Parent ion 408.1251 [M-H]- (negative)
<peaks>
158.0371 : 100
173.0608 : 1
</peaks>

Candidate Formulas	C23H20FNO5 (-0.4 ppm), C13H24ClF4N5OS (-0.6 ppm), C14H26ClF2NO8 (+2.1 ppm), C16H18ClF2N9 (-4.4 ppm); 80 CHNOPSFCl formulas within 5 ppm
Formula	C23H20FNO5
Class	Benzenoids > Naphthalenes
Smiles	COc1ccc2cc(OCC3(C(=O)O)CN(C(=O)c4ccc(F)cc4)C3)ccc2c1
Instrument	Orbitrap ID-X
Collision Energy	60% (normalized)
